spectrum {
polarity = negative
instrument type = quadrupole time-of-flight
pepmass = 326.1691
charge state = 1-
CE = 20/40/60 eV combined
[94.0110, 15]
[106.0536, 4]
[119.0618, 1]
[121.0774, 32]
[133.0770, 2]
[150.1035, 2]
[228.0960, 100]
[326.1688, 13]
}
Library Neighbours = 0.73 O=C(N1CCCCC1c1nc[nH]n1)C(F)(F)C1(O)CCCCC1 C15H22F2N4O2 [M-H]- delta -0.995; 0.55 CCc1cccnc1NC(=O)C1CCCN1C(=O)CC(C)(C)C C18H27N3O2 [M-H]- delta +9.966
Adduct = [M-H]-
Candidate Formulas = C16H23F2N3O2 (+1.7 ppm), C10H25N5O7 (+3.0 ppm), C9H20F3N9O (+6.4 ppm), C22H21N3 (+8.6 ppm); 29 CHNOPSFCl formulas within 10 ppm
Formula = C16H23F2N3O2
Fragments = 228.0960 C10H12F2N3O-; 121.0774 C7H9N2-; 106.0536 C6H6N2-; 94.0110 C2H2F2NO-
Rdbe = 6
Smiles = O=C(N1CCC(c2ccn[nH]2)CC1)C(F)(F)C1(O)CCCCC1
